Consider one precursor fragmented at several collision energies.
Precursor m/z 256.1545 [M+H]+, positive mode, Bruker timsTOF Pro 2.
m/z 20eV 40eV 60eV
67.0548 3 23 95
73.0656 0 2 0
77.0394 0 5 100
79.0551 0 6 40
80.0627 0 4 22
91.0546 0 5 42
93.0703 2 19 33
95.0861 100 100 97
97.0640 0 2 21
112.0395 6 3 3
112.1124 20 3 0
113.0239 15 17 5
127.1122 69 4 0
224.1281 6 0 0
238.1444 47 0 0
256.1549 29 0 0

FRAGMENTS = 238.1444 C13H20NO3+; 127.1122 C8H15O+; 113.0239 C5H5O3+; 112.1124 C7H14N+; 97.0640 C6H9O+; 95.0861 C7H11+; 93.0703 C7H9+; 91.0546 C7H7+
FORMULA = C13H21NO4
SMILES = COC1(C)CC(NC(=O)C2CC2C(=O)O)C1(C)C
